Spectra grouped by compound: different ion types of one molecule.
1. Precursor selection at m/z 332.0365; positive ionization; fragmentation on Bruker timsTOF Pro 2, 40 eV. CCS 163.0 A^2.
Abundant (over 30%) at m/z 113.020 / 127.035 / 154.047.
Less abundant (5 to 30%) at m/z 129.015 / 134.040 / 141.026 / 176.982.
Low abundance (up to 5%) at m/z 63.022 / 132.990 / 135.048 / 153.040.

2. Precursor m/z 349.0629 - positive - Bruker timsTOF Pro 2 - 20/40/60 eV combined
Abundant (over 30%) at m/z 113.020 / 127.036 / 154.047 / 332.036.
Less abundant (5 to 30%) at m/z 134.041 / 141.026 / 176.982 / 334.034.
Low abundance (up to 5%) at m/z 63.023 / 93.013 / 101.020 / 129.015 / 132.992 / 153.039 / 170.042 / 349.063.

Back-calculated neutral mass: 348.0558 from 332.0365 as [M+H-NH3]+, 348.0556 from 349.0629 as [M+H]+.
FORMULA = C14H12F4N2O2S
FRAGMENTS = from the [M+H-NH3]+ precursor, 176.982 C6H3F2O2S+; 154.047 C8H6F2N+; 134.040 C8H5FN+; 127.035 C7H5F2+; 113.020 C6H3F2+
SMILES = Fc1ccc(C(N)CNS(=O)(=O)c2cccc(F)c2F)c(F)c1
NAME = N-[2-amino-2-(2,4-difluorophenyl)ethyl]-2,3-difluorobenzene-1-sulfonamide
